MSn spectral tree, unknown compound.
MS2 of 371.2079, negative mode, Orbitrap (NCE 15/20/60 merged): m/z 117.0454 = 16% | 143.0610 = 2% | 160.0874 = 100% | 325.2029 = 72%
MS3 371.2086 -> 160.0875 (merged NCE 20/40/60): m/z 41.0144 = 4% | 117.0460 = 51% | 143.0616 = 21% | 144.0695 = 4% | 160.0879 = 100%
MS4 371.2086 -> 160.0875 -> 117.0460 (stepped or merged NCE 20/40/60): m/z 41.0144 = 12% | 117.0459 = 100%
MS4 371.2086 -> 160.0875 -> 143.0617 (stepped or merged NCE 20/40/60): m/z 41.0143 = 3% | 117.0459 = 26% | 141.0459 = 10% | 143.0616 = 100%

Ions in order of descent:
C20H27N4O3- -(C11H17NO3)-> C9H10N3- -(C2H5N)-> C7H5N2-
C20H27N4O3- -(C11H17NO3)-> C9H10N3- -(H3N)-> C9H7N2-
Name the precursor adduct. [M+HCOO]-. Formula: C19H26N4O. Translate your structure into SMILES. CC(NC(=O)NC1CCC2CCCC2C1)c1nc2ccccc2[nH]1.
